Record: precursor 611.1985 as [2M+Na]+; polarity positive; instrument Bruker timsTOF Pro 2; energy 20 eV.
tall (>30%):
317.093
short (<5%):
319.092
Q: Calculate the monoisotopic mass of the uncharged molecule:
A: 294.1038
Q: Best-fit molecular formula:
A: C14H18N2O3S
Q: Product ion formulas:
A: 317.093 C14H18N2NaO3S+
